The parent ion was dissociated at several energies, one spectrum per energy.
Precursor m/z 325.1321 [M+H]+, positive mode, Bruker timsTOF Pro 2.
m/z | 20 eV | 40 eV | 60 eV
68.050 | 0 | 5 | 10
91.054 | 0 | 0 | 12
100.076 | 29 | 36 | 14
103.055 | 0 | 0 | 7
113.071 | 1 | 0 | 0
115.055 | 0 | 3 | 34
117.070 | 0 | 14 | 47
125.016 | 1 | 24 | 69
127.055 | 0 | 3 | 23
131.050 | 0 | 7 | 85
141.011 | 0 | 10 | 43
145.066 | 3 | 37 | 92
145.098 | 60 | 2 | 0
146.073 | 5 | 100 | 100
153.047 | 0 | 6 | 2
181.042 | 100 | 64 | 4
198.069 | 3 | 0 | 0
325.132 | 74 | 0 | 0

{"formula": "C16H21ClN2O3", "smiles": "COC1CNC(C(=O)NC2CCCOc3c(Cl)cccc32)C1"}
